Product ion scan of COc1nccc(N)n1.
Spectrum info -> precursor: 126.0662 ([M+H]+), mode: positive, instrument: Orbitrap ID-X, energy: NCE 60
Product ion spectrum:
**high (above 30% of base peak)** 67.0289 [C3H3N2+] / 109.0395 [C5H5N2O+] / 42.0338 / 94.0398 [C4H4N3+] / 95.0238 [C4H3N2O+] / 52.0181 / 66.0337
**mid (5-30%)** 58.0286 / 69.0445 [C3H5N2+] / 54.0337 / 82.0286 / 56.0494
